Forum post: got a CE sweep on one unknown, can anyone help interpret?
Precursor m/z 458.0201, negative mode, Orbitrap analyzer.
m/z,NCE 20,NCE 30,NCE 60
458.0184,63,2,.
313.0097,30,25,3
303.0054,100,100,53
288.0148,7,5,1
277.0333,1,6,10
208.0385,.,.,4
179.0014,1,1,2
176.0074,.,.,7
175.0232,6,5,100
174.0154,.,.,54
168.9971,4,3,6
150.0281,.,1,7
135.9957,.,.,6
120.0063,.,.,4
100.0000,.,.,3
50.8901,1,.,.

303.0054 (C11H4ClF4N4-) dominates at low energy and 175.0232 (C5H2F3N4-) at high energy.
1. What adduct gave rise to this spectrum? [M-H]-
2. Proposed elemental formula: C18H11Cl2F4N5O
3. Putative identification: Parimifasor
4. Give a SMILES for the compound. Clc1cccc(C(=O)NC(=Nc2cc(C(F)(F)F)[nH]n2)Nc2cc(F)cc(Cl)c2)c1
